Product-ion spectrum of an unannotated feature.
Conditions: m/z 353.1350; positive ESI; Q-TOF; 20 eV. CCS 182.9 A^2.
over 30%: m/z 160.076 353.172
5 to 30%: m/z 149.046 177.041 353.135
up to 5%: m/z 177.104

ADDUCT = [M+H]+
NEUTRAL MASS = 352.1284
FRAGMENTS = 177.041 C7H5N4O2+, 160.076 C10H10NO+, 149.046 C6H5N4O+
FORMULA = C17H16N6O3
GROUPS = amide; lactam; benzene ring; pyrazole
SMILES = n1ccc2c(=O)n(CC(=O)NC3CC(=O)N(c4ccccc4)C3)ncn12
NAME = N-(5-oxo-1-phenylpyrrolidin-3-yl)-2-{4-oxo-4H,5H-pyrazolo[1,5-d][1,2,4]triazin-5-yl}acetamide
